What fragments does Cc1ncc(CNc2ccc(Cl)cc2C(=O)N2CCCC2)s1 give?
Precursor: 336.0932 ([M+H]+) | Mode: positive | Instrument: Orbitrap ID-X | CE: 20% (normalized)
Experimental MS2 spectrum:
Big peaks: 225.079 [C11H14ClN2O+] 112.022 [C5H6NS+]. Mid-size peaks: 154.006 [C7H5ClNO+].
